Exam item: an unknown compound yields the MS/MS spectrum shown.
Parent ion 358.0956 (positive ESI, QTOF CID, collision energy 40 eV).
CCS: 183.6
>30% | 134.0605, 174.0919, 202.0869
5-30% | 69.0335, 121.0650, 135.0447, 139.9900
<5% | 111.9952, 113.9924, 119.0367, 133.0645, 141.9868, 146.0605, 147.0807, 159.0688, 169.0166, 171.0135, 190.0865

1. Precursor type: [M+H]+
2. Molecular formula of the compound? C18H16ClN3O3
3. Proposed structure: COc1ccc(-c2nc(CCNC(=O)c3ccc(Cl)cn3)co2)cc1
